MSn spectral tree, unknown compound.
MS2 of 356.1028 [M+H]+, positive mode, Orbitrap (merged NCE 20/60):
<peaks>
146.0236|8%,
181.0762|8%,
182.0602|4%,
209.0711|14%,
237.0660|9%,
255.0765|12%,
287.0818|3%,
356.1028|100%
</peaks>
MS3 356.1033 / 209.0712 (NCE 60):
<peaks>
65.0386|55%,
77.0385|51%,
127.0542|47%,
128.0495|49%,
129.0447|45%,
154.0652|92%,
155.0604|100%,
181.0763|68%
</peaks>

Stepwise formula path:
C21H14N3O3+, minus C8H5NO2 gives C13H9N2O+
{"formula": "C21H13N3O3", "smiles": "O=C1Nc2ccccc2-c2nc3ccccc3c(=O)n2-c2c(O)cccc21"}
